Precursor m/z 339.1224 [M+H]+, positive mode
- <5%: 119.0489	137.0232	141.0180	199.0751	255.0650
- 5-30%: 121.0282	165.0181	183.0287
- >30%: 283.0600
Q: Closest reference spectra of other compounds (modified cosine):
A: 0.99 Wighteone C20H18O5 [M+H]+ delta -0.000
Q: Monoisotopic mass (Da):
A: 338.1154
Q: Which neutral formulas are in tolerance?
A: C20H18O5 (-0.9 ppm), C8H18F4N6O2S (+0.9 ppm), C15H19ClN4O3 (+1.6 ppm), C11H12F2N10O (-3.7 ppm); 40 CHNOPSFCl formulas within 5 ppm
Q: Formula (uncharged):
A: C20H18O5
Q: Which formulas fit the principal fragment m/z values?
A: 283.0600 C16H11O5+, 255.0650 C15H11O4+
Q: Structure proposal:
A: CC1(C)CCc2c(cc3occ(-c4ccc(O)cc4)c(=O)c3c2O)O1
Q: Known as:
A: Dihydroalpinumisoflavone
Q: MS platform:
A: Orbitrap ID-X
Q: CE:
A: NCE 60%
